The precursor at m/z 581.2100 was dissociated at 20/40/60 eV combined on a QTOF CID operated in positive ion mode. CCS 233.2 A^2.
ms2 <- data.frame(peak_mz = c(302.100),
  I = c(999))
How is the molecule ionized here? [2M+Na]+
Monoisotopic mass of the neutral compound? 279.1107
Molecular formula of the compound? C14H17NO5
